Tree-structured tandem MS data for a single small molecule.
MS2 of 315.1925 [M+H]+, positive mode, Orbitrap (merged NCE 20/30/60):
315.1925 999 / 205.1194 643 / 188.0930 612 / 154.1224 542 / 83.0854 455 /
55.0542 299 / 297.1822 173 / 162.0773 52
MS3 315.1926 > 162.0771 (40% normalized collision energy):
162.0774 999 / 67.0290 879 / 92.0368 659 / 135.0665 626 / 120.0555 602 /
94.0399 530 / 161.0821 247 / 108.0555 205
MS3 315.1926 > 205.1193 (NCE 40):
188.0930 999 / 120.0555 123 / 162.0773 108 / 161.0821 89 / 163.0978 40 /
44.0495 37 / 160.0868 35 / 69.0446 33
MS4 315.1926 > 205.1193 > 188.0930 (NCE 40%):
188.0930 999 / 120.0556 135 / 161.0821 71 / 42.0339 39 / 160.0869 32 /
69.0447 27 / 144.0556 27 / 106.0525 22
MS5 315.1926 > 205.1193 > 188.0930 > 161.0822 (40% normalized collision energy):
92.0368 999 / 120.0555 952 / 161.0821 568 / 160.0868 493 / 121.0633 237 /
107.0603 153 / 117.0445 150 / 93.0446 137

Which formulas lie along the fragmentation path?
C16H23N6O+ -(C9H15NO)-> C7H8N5+
C16H23N6O+ -(C7H10O)-> C9H13N6+ -(H3N)-> C9H10N5+ -(CHN)-> C8H9N4+
Elemental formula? C16H22N6O
Canonical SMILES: C1CCCC(C(=O)NCCNc2ccc(-n3cccn3)nn2)C1
What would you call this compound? N-(2-((6-(1H-pyrazol-1-yl)pyridazin-3-yl)amino)ethyl)cyclohexanecarboxamide
